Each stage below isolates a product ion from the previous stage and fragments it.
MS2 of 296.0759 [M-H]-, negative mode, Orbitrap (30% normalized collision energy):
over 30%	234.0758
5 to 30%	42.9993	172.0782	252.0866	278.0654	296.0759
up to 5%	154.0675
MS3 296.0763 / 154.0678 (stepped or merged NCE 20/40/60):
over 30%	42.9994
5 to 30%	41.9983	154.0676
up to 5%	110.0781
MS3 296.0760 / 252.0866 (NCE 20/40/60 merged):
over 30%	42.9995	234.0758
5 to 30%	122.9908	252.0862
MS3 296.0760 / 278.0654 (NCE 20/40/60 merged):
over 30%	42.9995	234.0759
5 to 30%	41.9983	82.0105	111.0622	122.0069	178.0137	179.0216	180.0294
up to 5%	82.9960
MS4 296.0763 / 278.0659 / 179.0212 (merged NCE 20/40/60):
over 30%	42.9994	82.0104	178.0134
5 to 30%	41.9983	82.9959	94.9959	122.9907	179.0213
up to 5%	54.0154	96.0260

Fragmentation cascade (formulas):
C12H15BNO5S-, minus C6H6O2S gives C6H9BNO3-
C12H15BNO5S-, minus CO2 gives C11H15BNO3S-
C12H15BNO5S-, minus H2O gives C12H13BNO4S-, minus C5H7O2 gives C7H6BNO2S-
formula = C12H16BNO5S
smiles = O=C(O)CC1CCC(NC(=O)Cc2cccs2)B(O)O1
name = Vaborbactam
